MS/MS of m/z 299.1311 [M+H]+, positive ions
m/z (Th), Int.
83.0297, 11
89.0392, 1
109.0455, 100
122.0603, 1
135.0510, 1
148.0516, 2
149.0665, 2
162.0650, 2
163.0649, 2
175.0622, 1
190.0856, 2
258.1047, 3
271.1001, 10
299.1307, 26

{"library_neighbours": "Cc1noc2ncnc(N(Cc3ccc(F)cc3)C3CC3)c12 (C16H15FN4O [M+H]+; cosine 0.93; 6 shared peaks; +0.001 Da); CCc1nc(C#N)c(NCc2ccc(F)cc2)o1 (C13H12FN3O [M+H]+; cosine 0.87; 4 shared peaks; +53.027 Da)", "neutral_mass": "298.1230", "formula": "C16H15FN4O", "fragments": "271.1001 C14H12FN4O+; 109.0455 C7H6F+", "diagnostic_ions": "109.0455 = fluorobenzyl", "smiles": "Cc1noc2ncnc(N(Cc3ccccc3F)C3CC3)c12", "instrument": "Bruker timsTOF Pro 2", "collision_energy": "stepped 20/40/60 eV", "ccs": "164.3"}
